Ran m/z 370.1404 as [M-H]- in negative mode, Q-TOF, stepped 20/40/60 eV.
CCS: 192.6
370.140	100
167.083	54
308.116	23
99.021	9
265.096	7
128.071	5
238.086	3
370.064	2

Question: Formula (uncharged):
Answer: C19H21N3O5
Question: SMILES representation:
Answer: O=C(O)C1CCCN(C(=O)Cn2c(=O)ccn(Cc3ccccc3)c2=O)C1
